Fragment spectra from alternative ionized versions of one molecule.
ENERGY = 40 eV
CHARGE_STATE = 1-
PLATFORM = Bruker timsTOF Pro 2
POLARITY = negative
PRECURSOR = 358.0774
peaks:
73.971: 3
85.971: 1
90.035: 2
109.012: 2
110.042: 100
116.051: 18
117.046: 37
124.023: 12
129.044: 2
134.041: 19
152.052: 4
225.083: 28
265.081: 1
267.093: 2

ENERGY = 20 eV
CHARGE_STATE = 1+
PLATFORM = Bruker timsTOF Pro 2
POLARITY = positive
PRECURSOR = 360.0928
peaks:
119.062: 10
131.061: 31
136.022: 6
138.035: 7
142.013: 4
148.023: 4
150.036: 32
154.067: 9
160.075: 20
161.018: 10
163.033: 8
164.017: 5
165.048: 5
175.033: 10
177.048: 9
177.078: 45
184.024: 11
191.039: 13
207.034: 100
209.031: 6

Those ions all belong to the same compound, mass 359.0847 from 358.0774 as [M-H]-; 359.0855 from 360.0928 as [M+H]+.
Formula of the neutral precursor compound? C16H14FN5O2S. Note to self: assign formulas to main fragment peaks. from the [M-H]- precursor, 152.052 C8H7FNO-, 134.041 C8H5FN-, 116.051 C8H6N-, 110.042 C6H5FN-. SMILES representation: O=C(CS(=O)Cc1nnnn1-c1ccccc1)Nc1cccc(F)c1.
